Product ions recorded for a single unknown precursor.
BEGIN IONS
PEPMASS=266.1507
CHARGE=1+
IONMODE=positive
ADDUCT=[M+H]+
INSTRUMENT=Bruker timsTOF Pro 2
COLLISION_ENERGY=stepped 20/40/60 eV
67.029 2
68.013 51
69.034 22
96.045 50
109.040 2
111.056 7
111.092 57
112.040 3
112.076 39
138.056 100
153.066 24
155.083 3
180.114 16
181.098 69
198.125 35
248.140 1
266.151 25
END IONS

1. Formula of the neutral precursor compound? C13H19N3O3
2. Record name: N-[2-(cyclopropylformamido)ethyl]-3-ethyl-5-methyl-1,2-oxazole-4-carboxamide
3. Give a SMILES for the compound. CCc1noc(C)c1C(=O)NCCNC(=O)C1CC1
